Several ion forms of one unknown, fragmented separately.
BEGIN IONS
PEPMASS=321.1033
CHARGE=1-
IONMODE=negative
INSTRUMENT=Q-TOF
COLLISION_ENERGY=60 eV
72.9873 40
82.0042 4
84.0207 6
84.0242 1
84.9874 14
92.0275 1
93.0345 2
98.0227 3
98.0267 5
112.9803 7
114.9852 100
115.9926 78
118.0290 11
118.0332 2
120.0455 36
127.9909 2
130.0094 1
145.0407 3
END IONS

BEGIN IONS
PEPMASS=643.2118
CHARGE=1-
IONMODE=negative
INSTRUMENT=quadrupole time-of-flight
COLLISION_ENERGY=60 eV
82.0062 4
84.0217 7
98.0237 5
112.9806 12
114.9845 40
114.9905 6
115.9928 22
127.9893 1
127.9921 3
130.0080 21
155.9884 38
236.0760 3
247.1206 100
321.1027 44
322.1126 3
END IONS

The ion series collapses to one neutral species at 322.1106 from 321.1033 as [M-H]-; 322.1095 from 643.2118 as [2M-H]-.
Formula	C14H18N4O3S
Fragments	from the [M-H]- precursor, 120.0455 C7H6NO-; 118.0290 C7H4NO-; 115.9926 C2H2N3OS-; 112.9803 C3HN2OS-; 84.0207 C2H2N3O-
Smiles	CC(C)Oc1ccc(CNC(=O)CSc2n[nH]c(=O)[nH]2)cc1
